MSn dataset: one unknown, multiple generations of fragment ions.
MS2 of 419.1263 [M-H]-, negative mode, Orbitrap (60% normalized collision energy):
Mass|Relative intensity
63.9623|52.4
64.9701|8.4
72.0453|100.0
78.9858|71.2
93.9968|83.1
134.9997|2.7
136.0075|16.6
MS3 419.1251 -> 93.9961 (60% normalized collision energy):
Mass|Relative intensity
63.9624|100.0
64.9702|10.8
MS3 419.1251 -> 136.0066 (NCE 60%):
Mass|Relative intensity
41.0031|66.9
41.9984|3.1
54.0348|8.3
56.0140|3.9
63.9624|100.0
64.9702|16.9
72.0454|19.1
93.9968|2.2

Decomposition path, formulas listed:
C18H22F3N2O4S- -(C17H18F3NO2)-> CH4NO2S-
C18H22F3N2O4S- -(C15H16F3NO)-> C3H6NO3S-
{"formula": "C18H23F3N2O4S", "smiles": "CNC(=O)CS(=O)(=O)C1CCN(C(=O)CCc2ccc(C(F)(F)F)cc2)CC1"}
